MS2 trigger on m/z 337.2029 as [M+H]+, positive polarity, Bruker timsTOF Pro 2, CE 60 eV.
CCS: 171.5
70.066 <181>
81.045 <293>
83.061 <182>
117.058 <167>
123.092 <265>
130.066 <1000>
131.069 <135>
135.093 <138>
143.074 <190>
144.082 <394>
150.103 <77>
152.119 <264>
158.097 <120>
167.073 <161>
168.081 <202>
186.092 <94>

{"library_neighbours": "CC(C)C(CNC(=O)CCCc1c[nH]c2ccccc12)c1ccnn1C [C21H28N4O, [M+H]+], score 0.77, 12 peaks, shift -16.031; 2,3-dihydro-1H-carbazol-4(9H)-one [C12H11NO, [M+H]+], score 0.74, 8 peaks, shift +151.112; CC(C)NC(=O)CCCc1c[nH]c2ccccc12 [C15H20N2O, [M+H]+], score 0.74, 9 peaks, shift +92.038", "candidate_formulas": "C20H24N4O (+1.8 ppm), C10H22F2N10O (+3.0 ppm), C19H29ClN2O (-3.6 ppm), C20H29FOS (+9.8 ppm); 26 CHNOPSFCl formulas within 10 ppm", "formula": "C20H24N4O", "rdbe": "11", "smiles": "O=C(CCCc1c[nH]c2ccccc12)N1CCCC(c2ccn[nH]2)C1"}
